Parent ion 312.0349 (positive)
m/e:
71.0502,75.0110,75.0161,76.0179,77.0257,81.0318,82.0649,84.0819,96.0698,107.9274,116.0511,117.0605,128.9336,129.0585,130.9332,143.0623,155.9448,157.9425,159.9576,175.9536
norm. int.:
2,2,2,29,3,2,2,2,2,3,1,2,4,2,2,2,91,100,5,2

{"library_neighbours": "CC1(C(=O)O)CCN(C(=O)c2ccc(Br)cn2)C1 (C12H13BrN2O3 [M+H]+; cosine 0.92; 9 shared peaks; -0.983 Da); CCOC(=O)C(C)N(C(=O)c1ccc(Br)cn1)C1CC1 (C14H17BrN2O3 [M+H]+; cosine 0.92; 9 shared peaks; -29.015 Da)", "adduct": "[M+H]+", "formula": "C12H14BrN3O2", "fragments": "155.9448 C5H3BrN+; 77.0257 C5H3N+; 76.0179 C5H2N+", "diagnostic_ions": "84.0819 = tetrahydropyridinium (piperidine type)", "smiles": "O=C1CCC(NC(=O)c2ncccc2Br)CN1C", "instrument": "Bruker timsTOF Pro 2", "collision_energy": "60 eV", "ccs": "160.0"}
